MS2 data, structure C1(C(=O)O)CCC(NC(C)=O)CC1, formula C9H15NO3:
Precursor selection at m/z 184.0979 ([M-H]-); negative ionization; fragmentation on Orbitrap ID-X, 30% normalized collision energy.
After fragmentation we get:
strong (>30%): 58.0295 [C2H4NO-] 140.1079 [C8H14NO-] 142.0871 [C7H12NO2-] 184.0975 [C9H14NO3-]
medium (5-30%): 41.9982 [CNO-] 124.0765 [C7H10NO-] 125.0606 [C7H9O2-]
weak (<5%): 59.0136 [C2H3O2-] 138.0924 [C8H12NO-]
